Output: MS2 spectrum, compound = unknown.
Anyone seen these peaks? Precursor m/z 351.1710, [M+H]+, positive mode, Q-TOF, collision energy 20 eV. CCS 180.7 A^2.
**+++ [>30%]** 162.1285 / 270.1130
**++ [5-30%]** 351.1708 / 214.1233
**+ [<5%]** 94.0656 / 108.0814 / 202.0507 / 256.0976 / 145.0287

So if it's [M+H]+, the molecule itself is 351.1710 - 1.0073 = 350.1637 Da.
Note: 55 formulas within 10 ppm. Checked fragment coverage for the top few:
C14H22N8OS 0.0 ppm, 100%
C21H22N2O3 +1.9 ppm, 100%
C16H23ClN6O +4.4 ppm, 100%
C15H23N6O2P +4.9 ppm, 100%
Result: C21H22N2O3 (+1.9 ppm, RDBE 12). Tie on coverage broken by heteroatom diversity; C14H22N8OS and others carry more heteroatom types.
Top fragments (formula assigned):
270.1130 C16H16NO3+, loss of C5H7N
214.1233 C14H16NO+, loss of C7H7NO2
162.1285 C11H16N+, loss of C10H7NO3
108.0814 C7H10N+, loss of C14H13NO3
94.0656 C6H8N+, loss of C15H15NO3
These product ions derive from C1CCCC(c2cccn2C)N(C(=O)c2cc3ccccc3c(=O)o2)C1, molecular formula C21H22N2O3.
